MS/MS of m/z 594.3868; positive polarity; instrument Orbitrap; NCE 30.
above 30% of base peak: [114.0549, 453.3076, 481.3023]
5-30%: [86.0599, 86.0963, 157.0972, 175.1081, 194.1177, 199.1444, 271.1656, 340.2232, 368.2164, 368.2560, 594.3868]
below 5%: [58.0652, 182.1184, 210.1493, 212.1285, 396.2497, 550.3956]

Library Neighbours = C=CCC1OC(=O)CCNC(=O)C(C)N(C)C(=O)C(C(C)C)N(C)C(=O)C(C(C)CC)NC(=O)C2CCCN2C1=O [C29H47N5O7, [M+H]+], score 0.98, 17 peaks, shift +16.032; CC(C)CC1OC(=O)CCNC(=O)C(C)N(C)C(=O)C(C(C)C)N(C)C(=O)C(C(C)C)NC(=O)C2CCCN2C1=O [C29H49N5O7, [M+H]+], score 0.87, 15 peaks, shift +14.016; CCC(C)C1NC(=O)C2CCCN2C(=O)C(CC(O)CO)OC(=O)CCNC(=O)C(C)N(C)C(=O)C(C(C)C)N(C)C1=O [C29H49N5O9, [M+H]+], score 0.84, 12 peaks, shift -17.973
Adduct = [M+H]+
Neutral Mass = 593.3788
Formula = C30H51N5O7
Class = Organic acids and derivatives > Peptidomimetics > Depsipeptides
Smiles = CCC(C)C1NC(=O)C2CCCN2C(=O)C(CC(C)C)OC(=O)CCNC(=O)C(C)N(C)C(=O)C(C(C)C)N(C)C1=O
Name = Destruxin B
Main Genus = Metarhizium
